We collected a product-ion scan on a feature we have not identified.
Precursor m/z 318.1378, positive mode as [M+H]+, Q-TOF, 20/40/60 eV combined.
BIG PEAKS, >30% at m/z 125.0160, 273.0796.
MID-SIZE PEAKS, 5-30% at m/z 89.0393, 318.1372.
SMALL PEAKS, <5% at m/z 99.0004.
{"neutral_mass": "317.1295", "precursor_ion": "C17H21ClN3O+", "neutral_losses": "C2H7N (dimethylamine or ethylamine) to 273.0796", "formula": "C17H20ClN3O", "groups": "amide; tertiary amine; benzene ring; pyridine; aryl chloride", "smiles": "C(CN(Cc1ccc(Cl)cc1)C(=O)c1ccncc1)N(C)C"}
